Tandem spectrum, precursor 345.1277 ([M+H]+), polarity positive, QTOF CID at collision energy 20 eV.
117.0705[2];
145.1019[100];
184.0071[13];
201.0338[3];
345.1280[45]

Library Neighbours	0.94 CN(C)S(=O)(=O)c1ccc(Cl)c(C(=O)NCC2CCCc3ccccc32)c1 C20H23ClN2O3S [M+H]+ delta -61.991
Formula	C18H20N2O3S
Precursor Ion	C18H21N2O3S+
Fragments	184.0071 C7H6NO3S+; 145.1019 C11H13+
Groups	amide; sulfonamide; benzene ring
Smiles	NS(=O)(=O)c1cccc(C(=O)NCC2CCCc3ccccc32)c1
